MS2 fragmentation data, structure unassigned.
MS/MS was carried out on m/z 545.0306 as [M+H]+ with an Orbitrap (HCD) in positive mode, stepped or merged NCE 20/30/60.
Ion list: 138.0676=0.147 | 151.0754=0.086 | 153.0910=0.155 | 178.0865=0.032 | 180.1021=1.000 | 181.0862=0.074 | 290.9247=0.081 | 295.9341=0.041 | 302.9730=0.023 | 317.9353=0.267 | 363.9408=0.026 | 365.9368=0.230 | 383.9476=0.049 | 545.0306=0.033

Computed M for [M+H]+: 545.0306 - 1.0073 = 544.0233
Filtering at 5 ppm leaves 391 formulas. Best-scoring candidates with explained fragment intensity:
C20H14F2N2O12S -0.4 ppm, 100%
C16H13FN8O9S2 +0.4 ppm, 100%
C21H14Cl2N8O4S -0.5 ppm, 100%
C23H17Cl2F3N2O4S -0.9 ppm, 100%
Explained-intensity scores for C23H17Cl2F3N2O4S and C20H14F2N2O12S are indistinguishable; the molecular formula is C23H17Cl2F3N2O4S (-0.9 ppm, RDBE 14).
Assign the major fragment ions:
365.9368 C13H5Cl2F3NO2S+, loss of C10H13NO2
317.9353 C12H4Cl2F2NOS+, loss of C11H14FNO3
180.1021 C10H14NO2+, loss of C13H4Cl2F3NO2S
178.0865 C10H12NO2+, loss of C13H6Cl2F3NO2S
153.0910 C9H13O2+, loss of C14H5Cl2F3N2O2S
151.0754 C9H11O2+, loss of C14H7Cl2F3N2O2S
Substructures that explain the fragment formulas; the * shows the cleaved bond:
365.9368 *C(=O)c1c(Sc2c(Cl)cccc2Cl)cc(C(F)(F)F)[nH]c1=O
180.1021 *N1Cc2cc(OC)c(OC)cc2C1
178.0865 *N1Cc2cc(OC)c(OC)cc2C1
Best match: COc1cc2c(cc1OC)CN(C(=O)c1c(Sc3c(Cl)cccc3Cl)cc(C(F)(F)F)[nH]c1=O)C2 [C23H17Cl2F3N2O4S]
